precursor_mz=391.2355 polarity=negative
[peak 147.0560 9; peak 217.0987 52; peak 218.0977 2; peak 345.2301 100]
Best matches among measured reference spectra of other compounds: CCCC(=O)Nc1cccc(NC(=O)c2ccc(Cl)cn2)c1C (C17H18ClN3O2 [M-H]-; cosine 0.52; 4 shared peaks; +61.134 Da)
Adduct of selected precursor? [M+HCOO]-
Give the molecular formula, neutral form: C19H30N4O2
What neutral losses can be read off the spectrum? CH2O2 (formic acid from the adduct) to 345.2301
Proposed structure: C(=O)(NCc1cccc(NC(=O)C(C)C)c1)N1CCCC(N(C)C)C1
MS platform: Bruker timsTOF Pro 2
Energy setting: stepped 20/40/60 eV
CCS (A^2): 199.3
